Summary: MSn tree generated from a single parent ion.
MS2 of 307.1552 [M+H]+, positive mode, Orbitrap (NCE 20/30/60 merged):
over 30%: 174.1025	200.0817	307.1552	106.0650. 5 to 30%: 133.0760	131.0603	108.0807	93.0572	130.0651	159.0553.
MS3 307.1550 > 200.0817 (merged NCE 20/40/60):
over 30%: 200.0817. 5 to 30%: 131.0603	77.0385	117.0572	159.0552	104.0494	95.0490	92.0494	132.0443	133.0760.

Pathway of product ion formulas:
C18H19N4O+ -(C7H9N)-> C11H10N3O+
{"formula": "C18H18N4O", "smiles": "Cc1ccc(NC(=O)Nc2cc(C)nn2-c2ccccc2)cc1"}
